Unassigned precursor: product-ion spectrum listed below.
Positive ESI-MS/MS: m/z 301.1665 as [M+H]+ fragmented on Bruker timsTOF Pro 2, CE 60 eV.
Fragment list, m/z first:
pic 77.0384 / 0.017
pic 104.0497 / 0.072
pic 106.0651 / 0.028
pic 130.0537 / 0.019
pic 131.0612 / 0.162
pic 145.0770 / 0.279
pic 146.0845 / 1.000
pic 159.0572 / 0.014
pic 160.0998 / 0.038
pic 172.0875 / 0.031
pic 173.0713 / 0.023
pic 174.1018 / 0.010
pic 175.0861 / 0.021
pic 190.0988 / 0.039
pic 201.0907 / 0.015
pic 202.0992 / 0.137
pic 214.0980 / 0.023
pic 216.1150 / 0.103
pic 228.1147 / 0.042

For [M+H]+ the neutral molecule weighs 301.1665 - 1.0073 = 300.1592.
For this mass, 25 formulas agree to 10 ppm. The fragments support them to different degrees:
C9H20N10S -0.3 ppm, 95%
C16H20N4O2 +2.0 ppm, 99%
C9H17FN10O +7.1 ppm, 99%
Coverage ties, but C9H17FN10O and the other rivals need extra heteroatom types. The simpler C16H20N4O2 is right (+2.0 ppm; RDBE 9).
Major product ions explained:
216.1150 C12H14N3O+, loss of C4H7NO
202.0992 C11H12N3O+, loss of C5H9NO
146.0845 C9H10N2+, loss of C7H11N2O2
145.0770 C9H9N2+, loss of C7H12N2O2
131.0612 C8H7N2+, loss of C8H14N2O2
Substructure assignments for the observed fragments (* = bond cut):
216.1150 *N(CC)C(=O)c1ccc2nc(C)n(C)c2c1
146.0845 *c1ccc2nc(C)n(C)c2c1
145.0770 *c1ccc2nc(C)n(C)c2c1
Conclusion: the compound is CCN(C(=O)c1ccc2nc(C)n(C)c2c1)C1CCNC1=O, formula C16H20N4O2.
A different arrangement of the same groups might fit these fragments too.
